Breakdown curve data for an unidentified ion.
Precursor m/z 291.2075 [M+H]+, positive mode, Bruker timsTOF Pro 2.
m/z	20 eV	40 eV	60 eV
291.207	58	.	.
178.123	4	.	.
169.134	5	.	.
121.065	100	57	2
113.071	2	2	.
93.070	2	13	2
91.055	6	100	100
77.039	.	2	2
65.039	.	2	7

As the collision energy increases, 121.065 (C8H9O+) gives way to 91.055 (C7H7+) as the dominant ion.
formula	C17H26N2O2
smiles	COc1ccccc1CN(C)C1CCN(C(C)(C)C)C1=O
